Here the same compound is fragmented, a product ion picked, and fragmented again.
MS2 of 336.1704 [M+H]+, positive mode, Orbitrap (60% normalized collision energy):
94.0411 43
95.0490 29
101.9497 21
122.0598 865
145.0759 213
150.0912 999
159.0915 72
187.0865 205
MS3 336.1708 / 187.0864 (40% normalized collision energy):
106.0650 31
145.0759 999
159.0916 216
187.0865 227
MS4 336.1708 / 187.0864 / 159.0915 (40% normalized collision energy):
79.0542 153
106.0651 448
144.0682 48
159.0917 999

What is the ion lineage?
C20H22N3O2+, minus C9H11NO gives C11H11N2O+, minus CO gives C10H11N2+
Which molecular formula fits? C20H21N3O2. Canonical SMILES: CCOc1ccc(N2CC(c3nc4ccc(C)cc4[nH]3)CC2=O)cc1.
